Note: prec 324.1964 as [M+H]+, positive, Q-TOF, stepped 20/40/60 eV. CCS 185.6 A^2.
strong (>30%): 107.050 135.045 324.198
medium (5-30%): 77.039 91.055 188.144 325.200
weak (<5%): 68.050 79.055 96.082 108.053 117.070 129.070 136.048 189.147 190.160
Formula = C21H25NO2
Smiles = CCC1CN(Cc2ccc(C(=O)O)cc2)CCC1c1ccccc1
